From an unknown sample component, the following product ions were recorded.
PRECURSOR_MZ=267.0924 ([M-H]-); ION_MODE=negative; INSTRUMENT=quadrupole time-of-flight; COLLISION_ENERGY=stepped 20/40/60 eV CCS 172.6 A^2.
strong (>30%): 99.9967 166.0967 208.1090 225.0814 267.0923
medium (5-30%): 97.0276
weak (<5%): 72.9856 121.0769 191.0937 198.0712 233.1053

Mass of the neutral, [M-H]- basis: 267.0924 + 1.0073 = 268.0997 Da
Taking C11H16N4O2S from the 23 candidates at 10 ppm (+1.0 ppm error, RDBE 6).
Product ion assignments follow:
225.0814 C9H13N4OS-, loss of ketene (C2H2O)
121.0769 C7H9N2-, loss of C4H6N2O2S
99.9967 C2H2N3S-, loss of C9H13NO2
97.0276 C5H5O2-, loss of C6H10N4S
These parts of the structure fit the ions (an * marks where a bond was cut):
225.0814 *NC(C(=O)Nc1nncs1)C1CCCC1
99.9967 *Nc1nncs1
The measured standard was 2-cyclopentyl-2-acetamido-N-(1,3,4-thiadiazol-2-yl)acetamide (C11H16N4O2S), SMILES CC(=O)NC(C(=O)Nc1nncs1)C1CCCC1.
